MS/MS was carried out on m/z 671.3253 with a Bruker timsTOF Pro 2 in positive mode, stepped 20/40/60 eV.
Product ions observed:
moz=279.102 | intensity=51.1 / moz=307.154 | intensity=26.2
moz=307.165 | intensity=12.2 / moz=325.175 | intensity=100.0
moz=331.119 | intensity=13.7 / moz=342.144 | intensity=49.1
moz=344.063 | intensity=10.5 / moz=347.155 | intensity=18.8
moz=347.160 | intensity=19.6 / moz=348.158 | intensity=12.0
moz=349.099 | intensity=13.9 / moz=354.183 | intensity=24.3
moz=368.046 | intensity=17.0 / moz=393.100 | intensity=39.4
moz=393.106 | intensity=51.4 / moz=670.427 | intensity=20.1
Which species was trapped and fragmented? [2M+Na]+
What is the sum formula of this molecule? C16H24N2O5
Exercise: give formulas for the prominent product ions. 307.165 C16H23N2O4+
Molecular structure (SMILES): COCc1cc(C(=O)N2CC(C)(C)OC3(CCCOC3)C2)no1
